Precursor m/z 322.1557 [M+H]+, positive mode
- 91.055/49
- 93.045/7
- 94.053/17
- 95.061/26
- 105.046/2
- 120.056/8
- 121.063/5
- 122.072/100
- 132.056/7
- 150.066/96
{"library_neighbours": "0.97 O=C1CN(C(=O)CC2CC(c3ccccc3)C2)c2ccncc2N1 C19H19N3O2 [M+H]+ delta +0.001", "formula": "C19H19N3O2", "fragments": "150.066 C7H8N3O+, 122.072 C6H8N3+, 95.061 C5H7N2+, 94.053 C5H6N2+, 91.055 C7H7+", "diagnostic_ions": "91.055 = benzyl/tropylium", "smiles": "O=C1CN(C(=O)CC2CC2Cc2ccccc2)c2ccncc2N1", "instrument": "Bruker timsTOF Pro 2", "collision_energy": "60 eV", "ccs": "171.8"}
